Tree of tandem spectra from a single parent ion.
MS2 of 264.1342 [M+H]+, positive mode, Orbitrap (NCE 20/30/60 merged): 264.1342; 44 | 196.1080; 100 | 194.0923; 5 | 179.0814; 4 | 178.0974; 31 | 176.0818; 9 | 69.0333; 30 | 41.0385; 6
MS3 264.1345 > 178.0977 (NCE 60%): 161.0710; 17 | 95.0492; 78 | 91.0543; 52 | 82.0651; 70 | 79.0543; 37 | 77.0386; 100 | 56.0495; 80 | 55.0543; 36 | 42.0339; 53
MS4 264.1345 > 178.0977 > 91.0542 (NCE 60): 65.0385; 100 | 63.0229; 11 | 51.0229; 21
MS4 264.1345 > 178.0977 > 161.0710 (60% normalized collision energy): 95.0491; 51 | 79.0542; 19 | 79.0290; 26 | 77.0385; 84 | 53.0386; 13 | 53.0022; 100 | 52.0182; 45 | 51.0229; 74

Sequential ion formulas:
C13H18N3O3+ -(C4H6O2)-> C9H12N3O+ -(H3N)-> C9H9N2O+
{"formula": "C13H17N3O3", "smiles": "O=C(O)c1cc(C2CCN(C(=O)C3CC3)CC2)[nH]n1"}
